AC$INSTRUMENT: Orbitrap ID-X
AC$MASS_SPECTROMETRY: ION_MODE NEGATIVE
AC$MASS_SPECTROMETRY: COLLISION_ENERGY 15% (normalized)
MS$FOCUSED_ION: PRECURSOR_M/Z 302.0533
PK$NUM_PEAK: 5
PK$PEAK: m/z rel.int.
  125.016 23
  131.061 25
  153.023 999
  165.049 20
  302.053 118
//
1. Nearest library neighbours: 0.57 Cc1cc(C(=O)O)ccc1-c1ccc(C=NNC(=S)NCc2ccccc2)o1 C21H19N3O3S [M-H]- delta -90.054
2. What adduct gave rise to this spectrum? [M-H]-
3. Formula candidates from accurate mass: C8H5F4N9 (+0.6 ppm), C7H12F3N5O3S (-2.4 ppm), C15H14ClN3S (+2.9 ppm); 26 CHNOPSFCl formulas within 5 ppm
4. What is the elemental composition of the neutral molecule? C15H14ClN3S
5. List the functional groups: aniline nitrogen, benzene ring, aryl chloride
6. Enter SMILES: N(N=Cc1ccccc1Cl)C(=S)Nc1ccc(C)cc1
7. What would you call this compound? 2-chlorobenzaldehyde N-(4-methylphenyl)thiosemicarbazone
